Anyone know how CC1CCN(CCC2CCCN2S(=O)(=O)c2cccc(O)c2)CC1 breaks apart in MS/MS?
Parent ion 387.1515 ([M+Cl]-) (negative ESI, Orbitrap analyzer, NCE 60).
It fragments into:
MEDIUM (5-30%): 108.0213, 351.1740 [C18H27N2O3S-], 95.0138, 109.0293, 82.0055. LARGE (above 30% of base peak): 92.0264, 155.9883.
